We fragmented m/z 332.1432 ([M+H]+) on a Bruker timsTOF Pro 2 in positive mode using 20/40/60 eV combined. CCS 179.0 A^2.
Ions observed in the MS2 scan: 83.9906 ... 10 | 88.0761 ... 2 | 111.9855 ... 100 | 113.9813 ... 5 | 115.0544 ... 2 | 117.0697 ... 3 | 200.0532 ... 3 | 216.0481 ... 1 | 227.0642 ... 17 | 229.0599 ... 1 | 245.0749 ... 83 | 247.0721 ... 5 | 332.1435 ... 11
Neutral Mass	331.1354
Precursor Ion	C17H22N3O2S+
Formula	C17H21N3O2S
Rdbe	9
Groups	amide, tertiary amine, benzene ring, morpholine, thiazole
Smiles	O1CCN(C(CNC(=O)c2cscn2)c2cccc(C)c2)CC1
